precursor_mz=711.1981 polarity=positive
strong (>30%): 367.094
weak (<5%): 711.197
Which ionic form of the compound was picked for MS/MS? [2M+Na]+. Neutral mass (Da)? 344.1042. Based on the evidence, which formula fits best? C14H20N2O6S. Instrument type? Bruker timsTOF Pro 2. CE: 20 eV. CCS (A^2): 239.0.
